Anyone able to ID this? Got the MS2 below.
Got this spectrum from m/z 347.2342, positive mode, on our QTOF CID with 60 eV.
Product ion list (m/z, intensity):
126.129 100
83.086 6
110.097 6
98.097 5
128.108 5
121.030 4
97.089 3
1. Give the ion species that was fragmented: [M+H]+
2. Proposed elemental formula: C20H30N2O3
3. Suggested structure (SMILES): CC1CCCCN1CCOc1ccccc1C(=O)N1CCCC(O)C1
